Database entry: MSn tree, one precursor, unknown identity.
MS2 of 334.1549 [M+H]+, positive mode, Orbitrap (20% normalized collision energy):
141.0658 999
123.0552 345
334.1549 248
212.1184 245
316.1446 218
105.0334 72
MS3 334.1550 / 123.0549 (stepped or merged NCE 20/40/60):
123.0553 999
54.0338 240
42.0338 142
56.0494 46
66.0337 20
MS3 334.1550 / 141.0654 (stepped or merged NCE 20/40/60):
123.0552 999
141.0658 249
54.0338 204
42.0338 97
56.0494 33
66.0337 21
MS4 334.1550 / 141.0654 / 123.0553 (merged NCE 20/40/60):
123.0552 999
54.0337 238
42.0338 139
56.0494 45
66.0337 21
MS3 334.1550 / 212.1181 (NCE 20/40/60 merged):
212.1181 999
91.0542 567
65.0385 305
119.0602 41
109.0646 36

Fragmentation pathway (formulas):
C20H20N3O2+, minus C14H13NO gives C6H7N2O+
C20H20N3O2+, minus C7H6O2 gives C13H14N3+
Q: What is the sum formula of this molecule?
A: C20H19N3O2
Q: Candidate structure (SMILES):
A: Cc1ccc(NC(=O)c2cc(C)n(C)n2)c(C(=O)c2ccccc2)c1
